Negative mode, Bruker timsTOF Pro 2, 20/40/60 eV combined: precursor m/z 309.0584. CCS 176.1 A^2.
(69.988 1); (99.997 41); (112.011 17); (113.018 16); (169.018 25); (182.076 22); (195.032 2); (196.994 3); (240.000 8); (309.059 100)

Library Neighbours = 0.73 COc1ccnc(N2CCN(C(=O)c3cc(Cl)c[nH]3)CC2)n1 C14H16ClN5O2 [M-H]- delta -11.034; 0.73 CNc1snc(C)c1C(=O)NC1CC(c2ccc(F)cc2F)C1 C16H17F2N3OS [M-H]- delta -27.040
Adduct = [M-H]-
Candidate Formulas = C13H15ClN4OS (+0.5 ppm), C11H8F6N4 (+1.2 ppm), C10H12F6O4 (+5.5 ppm); 72 CHNOPSFCl formulas within 10 ppm
Formula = C13H15ClN4OS
Smiles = Cc1csc(N2CCN(C(=O)c3cc(Cl)c[nH]3)CC2)n1
